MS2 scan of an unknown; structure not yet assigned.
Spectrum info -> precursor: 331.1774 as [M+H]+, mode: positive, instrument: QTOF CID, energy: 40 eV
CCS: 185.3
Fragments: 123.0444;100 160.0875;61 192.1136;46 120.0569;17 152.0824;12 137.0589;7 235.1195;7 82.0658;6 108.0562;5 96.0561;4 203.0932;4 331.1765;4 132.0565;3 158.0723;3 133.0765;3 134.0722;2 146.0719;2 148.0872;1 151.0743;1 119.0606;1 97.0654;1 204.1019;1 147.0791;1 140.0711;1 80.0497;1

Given [M+H]+, one obtains M = 331.1774 - 1.0073 = 330.1701 Da.
A 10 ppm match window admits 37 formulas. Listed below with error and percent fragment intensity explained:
C15H27N2O4P -2.2 ppm, 100%
C17H22N4O3 +2.8 ppm, 100%
C11H23N8O2P +6.0 ppm, 99%
C10H19FN10O2 +7.5 ppm, 99%
Tied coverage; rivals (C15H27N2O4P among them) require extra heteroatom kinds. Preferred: C17H22N4O3, +2.8 ppm, RDBE 9.
Proposed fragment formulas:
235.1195 C11H15N4O2+, loss of C6H8O
192.1136 C10H14N3O+, loss of C7H9NO2
160.0875 C9H10N3+, loss of C8H13NO3
152.0824 C7H10N3O+, loss of C10H13NO2
137.0589 C8H9O2+, loss of C9H14N4O
123.0444 C7H7O2+, loss of C10H16N4O
120.0569 C6H6N3+, loss of C11H17NO3
108.0562 C5H6N3+, loss of C12H17NO3
82.0658 C5H8N+, loss of C12H15N3O3
Which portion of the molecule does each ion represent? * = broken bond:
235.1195 *C(=O)NCC1CC(OC)CN1c1ccncn1
192.1136 *CC1CC(OC)CN1c1ccncn1
160.0875 *CC1CC(*)CN1c1ccncn1
152.0824 *C(CN(*)c1ccncn1)OC
So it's COC1CC(CNC(=O)c2cc(C)c(C)o2)N(c2ccncn2)C1, which fits C17H22N4O3.
